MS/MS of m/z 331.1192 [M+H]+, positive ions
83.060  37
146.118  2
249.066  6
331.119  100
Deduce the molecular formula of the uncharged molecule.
C19H14N4O2
Fragment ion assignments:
83.060 C4H7N2+
What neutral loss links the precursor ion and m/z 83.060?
C15H8N2O2
To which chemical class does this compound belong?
Benzodiazepines / 1,4-benzodiazepines
Please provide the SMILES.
O=C1NC2CCc3nc4ccccc4c(=O)n3C2=Nc2ccccc21
Record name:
Auranthine
In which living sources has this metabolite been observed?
Penicillium aurantiogriseum
Instrument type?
Orbitrap ID-X
Energy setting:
NCE 20%
